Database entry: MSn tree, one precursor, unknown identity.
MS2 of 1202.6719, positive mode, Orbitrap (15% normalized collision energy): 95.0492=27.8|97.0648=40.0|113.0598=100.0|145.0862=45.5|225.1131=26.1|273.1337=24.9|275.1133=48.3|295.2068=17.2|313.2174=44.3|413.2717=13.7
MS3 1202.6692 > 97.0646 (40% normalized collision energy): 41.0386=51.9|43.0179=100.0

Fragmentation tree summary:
C60H100NO23+ -(C54H91NO22)-> C6H9O+
1. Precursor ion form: [M+NH4]+
2. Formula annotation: C60H96O23
3. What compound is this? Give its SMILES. CC=C(C)C(=O)OC1CC2C(CC=C3CC(OC4CC(OC)C(OC5CC(OC)C(OC6OC(C)C(OC7CC(OC)C(OC8OC(CO)C(O)C(O)C8O)C(C)O7)C(OC)C6O)C(C)O5)C(C)O4)CCC32C)C2(O)CCC(C(C)=O)C12C
4. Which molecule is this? Hoodigoside G
5. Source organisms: Hoodia gordonii
